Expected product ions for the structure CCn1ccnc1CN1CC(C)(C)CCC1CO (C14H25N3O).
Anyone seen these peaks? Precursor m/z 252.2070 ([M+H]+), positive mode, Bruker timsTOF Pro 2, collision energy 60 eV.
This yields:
67.0546  9, 69.0451  29, 70.0652  4, 74.0604  7, 77.0389  2, 79.0551  9, 81.0452  100, 82.0656  11, 88.0761  20, 91.0548  4, 93.0700  2, 95.0857  12, 96.0811  8, 97.0763  34, 107.0856  3, 109.0763  41, 110.0967  7, 112.1124  32, 126.1278  6, 156.1387  29
